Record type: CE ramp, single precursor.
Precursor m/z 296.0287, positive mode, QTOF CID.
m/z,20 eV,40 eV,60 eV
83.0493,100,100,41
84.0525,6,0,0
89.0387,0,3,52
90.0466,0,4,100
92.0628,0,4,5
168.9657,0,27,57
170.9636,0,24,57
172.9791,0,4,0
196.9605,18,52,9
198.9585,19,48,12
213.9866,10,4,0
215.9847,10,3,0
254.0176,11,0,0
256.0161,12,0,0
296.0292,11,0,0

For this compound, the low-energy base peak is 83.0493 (C5H7O+) and the high-energy base peak is 90.0466 (C7H6+).
Question: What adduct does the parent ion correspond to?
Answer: [M+H-NH3]+
Question: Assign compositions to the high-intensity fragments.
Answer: 254.0176 C11H13BrNO+; 213.9866 C8H9BrNO+; 196.9605 C8H6BrO+; 168.9657 C7H6Br+; 90.0466 C7H6+; 89.0387 C7H5+; 83.0493 C5H7O+
Question: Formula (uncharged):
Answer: C13H17BrN2O2
Question: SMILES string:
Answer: c1c(C)cc(Br)cc1C(=O)NC(C)(C)CC(N)=O
